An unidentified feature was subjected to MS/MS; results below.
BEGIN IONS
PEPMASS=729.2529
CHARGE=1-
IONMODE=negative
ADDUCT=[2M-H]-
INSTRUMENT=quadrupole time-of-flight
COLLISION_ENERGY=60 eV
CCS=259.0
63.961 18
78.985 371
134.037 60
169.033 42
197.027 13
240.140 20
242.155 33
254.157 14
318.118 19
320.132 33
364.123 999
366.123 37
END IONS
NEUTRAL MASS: 365.1297
PRECURSOR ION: C36H45N2O10S2-
FRAGMENTS: 364.123 C18H22NO5S-; 242.155 C16H20NO-; 169.033 C8H9O2S-; 134.037 C8H6O2-; 78.985 CH3O2S-
FORMULA: C18H23NO5S
RDBE: 8
GROUPS: carboxylic acid, amide, benzene ring, pyrrolidine
SMILES: CS(=O)(=O)Cc1ccc(C(=O)N2C(C(=O)O)CC3CCCCC32)cc1
